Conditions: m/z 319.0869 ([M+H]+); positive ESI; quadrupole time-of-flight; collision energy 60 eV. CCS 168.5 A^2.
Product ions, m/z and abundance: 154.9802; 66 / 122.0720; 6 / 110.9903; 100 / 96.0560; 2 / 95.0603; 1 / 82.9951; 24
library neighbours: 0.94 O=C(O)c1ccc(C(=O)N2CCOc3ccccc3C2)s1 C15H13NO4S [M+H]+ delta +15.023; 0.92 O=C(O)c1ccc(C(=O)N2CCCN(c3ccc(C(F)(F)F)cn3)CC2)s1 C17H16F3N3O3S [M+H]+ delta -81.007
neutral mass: 318.0787
formula: C14H14N4O3S
fragments: 154.9802 C6H3O3S+, 122.0720 C6H8N3+, 110.9903 C5H3OS+, 82.9951 C4H3S+
smiles: O=C(O)c1ccc(C(=O)N2CCN(c3ncccn3)CC2)s1
